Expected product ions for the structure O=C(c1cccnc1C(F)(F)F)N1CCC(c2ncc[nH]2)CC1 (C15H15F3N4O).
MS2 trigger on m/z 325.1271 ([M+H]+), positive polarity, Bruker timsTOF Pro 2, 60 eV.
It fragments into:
strong (>30%): 96.025 146.022 [C6H3F3N+]
medium (5-30%): 174.016 [C7H3F3NO+]
weak (<5%): 76.019 [C5H2N+] 81.045 [C4H5N2+] 107.061 [C6H7N2+] 119.061 [C7H7N2+] 120.068 [C7H8N2+] 135.092 [C8H11N2+]
